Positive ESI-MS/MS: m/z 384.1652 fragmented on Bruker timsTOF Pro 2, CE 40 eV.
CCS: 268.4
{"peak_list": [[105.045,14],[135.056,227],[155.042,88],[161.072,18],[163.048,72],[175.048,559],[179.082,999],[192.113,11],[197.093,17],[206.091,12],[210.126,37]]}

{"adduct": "[M+H]+", "formula": "C17H20F3N5O2", "smiles": "CC1Cc2c(C(=O)N(C)CCc3nccc(C(F)(F)F)n3)n[nH]c2C(C)O1"}
